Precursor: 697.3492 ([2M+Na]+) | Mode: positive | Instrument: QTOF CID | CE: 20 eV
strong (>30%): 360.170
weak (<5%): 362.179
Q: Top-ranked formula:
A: C17H24FN3O3
Q: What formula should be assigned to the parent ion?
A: C34H48F2N6NaO6+
